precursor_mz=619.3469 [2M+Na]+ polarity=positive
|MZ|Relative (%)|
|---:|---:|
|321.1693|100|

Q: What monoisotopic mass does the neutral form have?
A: 298.1794
Q: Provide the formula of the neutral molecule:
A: C17H22N4O
Q: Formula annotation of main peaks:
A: 321.1693 C17H22N4NaO+
Q: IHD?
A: 9
Q: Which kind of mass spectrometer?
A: Bruker timsTOF Pro 2
Q: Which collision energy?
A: 20/40/60 eV combined
Q: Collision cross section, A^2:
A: 255.3
